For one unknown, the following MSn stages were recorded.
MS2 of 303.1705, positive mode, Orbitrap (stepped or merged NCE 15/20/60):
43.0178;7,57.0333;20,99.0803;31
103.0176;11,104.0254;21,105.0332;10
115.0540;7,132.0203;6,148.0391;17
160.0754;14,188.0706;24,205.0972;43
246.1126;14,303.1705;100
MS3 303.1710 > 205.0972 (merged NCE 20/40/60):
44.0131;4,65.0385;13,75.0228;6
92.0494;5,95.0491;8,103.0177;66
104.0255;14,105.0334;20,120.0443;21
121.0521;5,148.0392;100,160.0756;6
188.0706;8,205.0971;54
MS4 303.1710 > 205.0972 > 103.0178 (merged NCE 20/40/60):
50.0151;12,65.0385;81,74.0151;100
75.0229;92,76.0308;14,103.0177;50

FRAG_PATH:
C17H23N2O3+ -(C6H10O)-> C11H13N2O2+ -(C4H10N2O)-> C7H3O+
ADDUCT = [M+H]+
FORMULA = C17H22N2O3
SMILES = CC1(NC(=O)c2ccc(C(=O)NC3CC3)cc2)CCCOC1
NAME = N1-cyclopropyl-N4-(3-methyloxan-3-yl)benzene-1,4-dicarboxamide
